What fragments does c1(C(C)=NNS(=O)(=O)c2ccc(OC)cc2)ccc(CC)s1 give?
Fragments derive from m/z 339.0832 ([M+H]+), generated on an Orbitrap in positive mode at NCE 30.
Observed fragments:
126.037 Th, 7 <C6H8NS+>
137.042 Th, 5 <C8H9S+>
139.058 Th, 3
152.053 Th, 3 <C8H10NS+>
155.016 Th, 3 <C7H7O2S+>
167.064 Th, 100 <C8H11N2S+>
168.072 Th, 74 <C8H12N2S+>
171.011 Th, 4 <C7H7O3S+>
339.083 Th, 6 <C15H19N2O3S2+>
